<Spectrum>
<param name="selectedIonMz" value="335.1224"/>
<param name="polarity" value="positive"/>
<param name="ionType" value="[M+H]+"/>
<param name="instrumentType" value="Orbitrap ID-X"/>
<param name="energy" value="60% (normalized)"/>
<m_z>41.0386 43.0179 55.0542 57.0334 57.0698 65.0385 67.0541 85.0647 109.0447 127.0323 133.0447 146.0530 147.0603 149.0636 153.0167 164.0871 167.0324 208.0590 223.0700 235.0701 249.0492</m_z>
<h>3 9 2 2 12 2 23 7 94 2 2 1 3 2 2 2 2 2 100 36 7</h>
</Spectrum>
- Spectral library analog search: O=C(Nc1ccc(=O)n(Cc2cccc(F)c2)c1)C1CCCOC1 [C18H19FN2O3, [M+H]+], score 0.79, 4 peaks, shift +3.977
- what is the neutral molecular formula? C17H19FN2O2S
- Fragmentation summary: 249.0492 C12H10FN2OS+; 235.0701 C12H12FN2S+; 223.0700 C11H12FN2S+; 109.0447 C7H6F+; 85.0647 C5H9O+; 67.0541 C5H7+; 57.0698 C4H9+; 43.0179 C2H3O+
- functional_groups: amide; benzene ring; thiazole; aryl fluoride
- SMILES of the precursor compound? c1cc(F)ccc1Cc1sc(NC(=O)C2CCCOC2)nc1C
